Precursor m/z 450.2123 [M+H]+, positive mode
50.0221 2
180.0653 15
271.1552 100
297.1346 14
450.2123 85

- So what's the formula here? C24H27N5O4
- Assign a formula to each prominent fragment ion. 297.1346 C16H17N4O2+; 271.1552 C15H19N4O+; 180.0653 C9H10NO3+
- Candidate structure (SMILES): COc1ccc(-c2ccc(N3CCN(C(=O)Nc4cc(OC)cc(OC)c4)CC3)nn2)cc1
- Which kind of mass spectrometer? Orbitrap ID-X
- CE: NCE 20%
